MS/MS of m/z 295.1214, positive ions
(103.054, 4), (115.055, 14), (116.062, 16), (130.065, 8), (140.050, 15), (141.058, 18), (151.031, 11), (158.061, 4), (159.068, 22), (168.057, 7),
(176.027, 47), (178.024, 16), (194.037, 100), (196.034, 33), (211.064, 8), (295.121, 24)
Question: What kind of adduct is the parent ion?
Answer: [M+H]+
Question: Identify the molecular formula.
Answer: C15H19ClN2O2
Question: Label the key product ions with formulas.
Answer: 194.037 C10H9ClNO+, 176.027 C10H7ClN+, 141.058 C10H7N+
Question: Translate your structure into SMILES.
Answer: c12ccc(Cl)cc1CN(C(=O)NC1CCOCC1)CC2
Question: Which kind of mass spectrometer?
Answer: Bruker timsTOF Pro 2
Question: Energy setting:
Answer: 20/40/60 eV combined
Question: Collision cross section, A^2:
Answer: 170.9
